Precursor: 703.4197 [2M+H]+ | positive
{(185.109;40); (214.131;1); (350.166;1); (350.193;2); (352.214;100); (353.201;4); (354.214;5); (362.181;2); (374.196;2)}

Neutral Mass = 351.2059
Formula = C20H25N5O
Fragments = 352.214 C20H26N5O+, 185.109 C12H13N2+
Smiles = Cc1nn(-c2ccccc2)c(C)c1CNCC1CCOC1c1cn[nH]c1
Instrument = Bruker timsTOF Pro 2
Collision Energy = 20 eV
Ccs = 263.8
